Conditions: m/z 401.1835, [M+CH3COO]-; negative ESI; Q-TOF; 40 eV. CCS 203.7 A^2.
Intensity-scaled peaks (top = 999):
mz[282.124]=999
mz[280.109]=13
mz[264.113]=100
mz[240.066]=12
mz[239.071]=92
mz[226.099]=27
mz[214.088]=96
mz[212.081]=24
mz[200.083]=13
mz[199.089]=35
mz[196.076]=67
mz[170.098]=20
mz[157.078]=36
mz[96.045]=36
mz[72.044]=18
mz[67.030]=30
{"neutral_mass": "342.1692", "precursor_ion": "C20H25N4O5-", "fragments": "282.124 C16H16N3O2-, 264.113 C16H14N3O-, 214.088 C13H12NO2-, 199.089 C12H11N2O-, 196.076 C13H10NO-, 157.078 C10H9N2-, 96.045 C5H6NO-", "formula": "C18H22N4O3", "rdbe": "10", "groups": "amide; tertiary amine; benzene ring", "smiles": "CNC(=O)c1ccc(CN(CC(=O)Nc2cc(C)on2)C2CC2)cc1"}
